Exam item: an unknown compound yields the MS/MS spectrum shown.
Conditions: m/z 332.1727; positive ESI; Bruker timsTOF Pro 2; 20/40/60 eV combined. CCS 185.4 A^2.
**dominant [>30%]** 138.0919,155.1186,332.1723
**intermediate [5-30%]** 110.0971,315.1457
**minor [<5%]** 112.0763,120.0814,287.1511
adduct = [M+H]+
precursor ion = C16H22N5O3+
fragments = 315.1457 C16H19N4O3+; 155.1186 C8H15N2O+; 138.0919 C8H12NO+; 112.0763 C6H10NO+; 110.0971 C7H12N+
neutral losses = H3N (ammonia) to 315.1457
formula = C16H21N5O3
smiles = CC(C(=O)Nc1ccc2[nH]c(=O)[nH]c2c1)N1CCC(C(N)=O)CC1
